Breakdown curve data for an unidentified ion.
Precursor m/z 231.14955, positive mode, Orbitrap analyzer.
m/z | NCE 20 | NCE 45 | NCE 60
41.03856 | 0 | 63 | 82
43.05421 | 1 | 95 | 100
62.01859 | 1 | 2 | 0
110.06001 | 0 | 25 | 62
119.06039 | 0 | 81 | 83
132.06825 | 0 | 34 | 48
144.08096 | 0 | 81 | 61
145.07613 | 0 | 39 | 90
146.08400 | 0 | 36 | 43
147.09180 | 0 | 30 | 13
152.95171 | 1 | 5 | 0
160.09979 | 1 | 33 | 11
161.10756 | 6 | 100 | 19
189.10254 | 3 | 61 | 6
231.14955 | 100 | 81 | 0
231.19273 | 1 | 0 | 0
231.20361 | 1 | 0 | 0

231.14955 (C14H19N2O+) dominates at low energy and 43.05421 (C3H7+) at high energy.
Ionization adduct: [M+H]+
Predicted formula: C14H18N2O
What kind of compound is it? Organoheterocyclic compounds > Pyrazolopyridines
Record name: ibudilast
Top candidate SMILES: CC(C)C(=O)c1c(C(C)C)nn2ccccc12
